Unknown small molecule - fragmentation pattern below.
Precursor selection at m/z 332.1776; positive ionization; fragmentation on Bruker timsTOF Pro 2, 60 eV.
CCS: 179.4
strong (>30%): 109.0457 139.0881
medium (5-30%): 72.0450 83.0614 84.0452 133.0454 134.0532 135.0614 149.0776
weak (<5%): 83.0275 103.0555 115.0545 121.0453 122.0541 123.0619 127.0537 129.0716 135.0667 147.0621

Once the [M+H]+ adduct is accounted for, M = 332.1776 - 1.0073 = 331.1703 Da.
Formula: C18H22FN3O2, +2.2 ppm, RDBE 9 (one of 36 candidates at 10 ppm).
My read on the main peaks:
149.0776 C10H10F+, loss of C8H13N3O2
135.0614 C9H8F+, loss of C9H15N3O2
134.0532 C9H7F+, loss of C9H16N3O2
133.0454 C9H6F+, loss of C9H17N3O2
109.0457 C7H6F+, loss of C11H17N3O2; fluorobenzyl
83.0614 C4H7N2+, loss of C14H16FNO2
72.0450 C3H6NO+, loss of C15H17FN2O
Q: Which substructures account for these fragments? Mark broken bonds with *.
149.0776 *C1CCC1c1ccc(F)cc1
135.0614 *CCC(*)c1ccc(F)cc1
134.0532 *CCC(*)c1ccc(F)cc1
133.0454 *CCC(*)c1ccc(F)cc1
Formula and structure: C18H22FN3O2; CCc1nc(C(C)(C)NC(=O)C2CCC2c2ccc(F)cc2)no1
